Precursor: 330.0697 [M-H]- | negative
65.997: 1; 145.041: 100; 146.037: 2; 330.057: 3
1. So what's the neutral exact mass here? 331.0768
2. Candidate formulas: C10H19ClFN3O4S (+0.3 ppm), C16H11F2N3O3 (+0.4 ppm), C19H10FN3O2 (+3.8 ppm), C10H22ClN3O3S2 (-6.4 ppm), C15H19Cl2NO3 (+8.4 ppm); 79 CHNOPSFCl formulas within 10 ppm
3. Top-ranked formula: C16H11F2N3O3
4. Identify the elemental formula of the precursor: C16H10F2N3O3-
5. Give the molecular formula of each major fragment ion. 145.041 C8H5N2O-
6. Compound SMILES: O(C)c1c(F)cc(NC(=O)c2cc(-c3ccncc3)on2)cc1F
7. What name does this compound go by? N-(3,5-difluoro-4-methoxyphenyl)-5-(pyridin-4-yl)-1,2-oxazole-3-carboxamide
8. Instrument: Bruker timsTOF Pro 2
9. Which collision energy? 20 eV
10. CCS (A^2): 195.2
